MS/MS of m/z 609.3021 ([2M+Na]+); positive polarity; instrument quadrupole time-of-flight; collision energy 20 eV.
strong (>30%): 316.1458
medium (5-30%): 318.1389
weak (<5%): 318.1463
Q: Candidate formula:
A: C15H23N3OS
Q: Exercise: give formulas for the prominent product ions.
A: 316.1458 C15H23N3NaOS+
